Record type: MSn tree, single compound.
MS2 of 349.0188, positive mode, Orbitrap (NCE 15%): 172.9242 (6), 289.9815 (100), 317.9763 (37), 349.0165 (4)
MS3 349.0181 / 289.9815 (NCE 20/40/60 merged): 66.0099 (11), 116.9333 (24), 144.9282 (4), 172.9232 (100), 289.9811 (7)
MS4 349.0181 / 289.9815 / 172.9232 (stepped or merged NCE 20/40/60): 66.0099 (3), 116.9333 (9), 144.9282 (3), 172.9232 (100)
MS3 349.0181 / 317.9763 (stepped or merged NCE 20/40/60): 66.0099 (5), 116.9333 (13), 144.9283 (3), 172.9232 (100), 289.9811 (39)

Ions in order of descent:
C15H14BrN2O3+, minus C2H5NO gives C13H9BrNO2+, minus C8H7N gives C5H2BrO2+
C15H14BrN2O3+, minus CH5N gives C14H9BrNO3+
ADDUCT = [M+H]+
FORMULA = C15H13BrN2O3
SMILES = CNC(=O)C1Cc2ccccc2N1C(=O)c1ccc(Br)o1
